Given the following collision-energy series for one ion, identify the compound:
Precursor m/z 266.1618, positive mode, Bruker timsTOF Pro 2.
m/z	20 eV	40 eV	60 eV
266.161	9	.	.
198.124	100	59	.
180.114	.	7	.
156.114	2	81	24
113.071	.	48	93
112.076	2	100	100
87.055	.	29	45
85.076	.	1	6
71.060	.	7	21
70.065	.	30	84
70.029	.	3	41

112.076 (C6H10NO+) becomes the base peak at high energy, while 198.124 (C9H16N3O2+) holds that role at low energy.
1. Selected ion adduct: [M+H]+
2. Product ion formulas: 198.124 C9H16N3O2+, 156.114 C7H14N3O+, 113.071 C5H9N2O+, 112.076 C6H10NO+, 87.055 C3H7N2O+, 71.060 C3H7N2+, 70.065 C4H8N+, 70.029 C3H4NO+
3. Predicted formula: C12H19N5O2
4. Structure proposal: CC(=O)N1CCN(C(=O)NCCn2ccnc2)CC1
